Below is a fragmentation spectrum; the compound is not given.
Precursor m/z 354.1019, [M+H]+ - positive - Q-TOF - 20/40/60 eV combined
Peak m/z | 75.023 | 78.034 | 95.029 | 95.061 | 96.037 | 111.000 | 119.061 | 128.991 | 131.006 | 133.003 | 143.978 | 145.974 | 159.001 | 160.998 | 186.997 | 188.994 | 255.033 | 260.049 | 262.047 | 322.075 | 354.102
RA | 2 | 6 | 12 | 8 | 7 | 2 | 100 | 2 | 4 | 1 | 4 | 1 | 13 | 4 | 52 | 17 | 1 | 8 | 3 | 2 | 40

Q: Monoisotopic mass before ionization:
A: 353.0942
Q: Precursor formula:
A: C16H18ClFN3O3+
Q: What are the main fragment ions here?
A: 260.049 C11H12ClFNO3+; 186.997 C8H5ClFO2+; 159.001 C7H5ClFO+; 119.061 C7H7N2+; 95.029 C6H4F+
Q: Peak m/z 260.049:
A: C11H12ClFNO3+
Q: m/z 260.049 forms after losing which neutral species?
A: C5H6N2
Q: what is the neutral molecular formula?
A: C16H17ClFN3O3
Q: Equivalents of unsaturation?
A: 9
Q: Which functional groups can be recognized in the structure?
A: amide, methoxy, benzene ring, pyrrolidine, imidazole, aryl fluoride, aryl chloride
Q: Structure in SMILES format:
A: COc1cc(Cl)c(F)c(C(=O)N2CC(OC)CC2c2ncc[nH]2)c1
